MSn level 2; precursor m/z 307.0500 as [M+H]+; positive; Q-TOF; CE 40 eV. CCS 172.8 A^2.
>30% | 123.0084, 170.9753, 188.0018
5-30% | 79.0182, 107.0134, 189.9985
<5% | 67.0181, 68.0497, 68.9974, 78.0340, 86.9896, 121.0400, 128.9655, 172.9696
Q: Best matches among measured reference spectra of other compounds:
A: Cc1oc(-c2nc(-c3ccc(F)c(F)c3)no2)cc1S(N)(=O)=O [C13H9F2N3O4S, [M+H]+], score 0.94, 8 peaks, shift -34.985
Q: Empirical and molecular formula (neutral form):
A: C12H10N4O4S
Q: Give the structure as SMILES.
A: Cc1oc(-c2nc(-c3ccccn3)no2)cc1S(N)(=O)=O
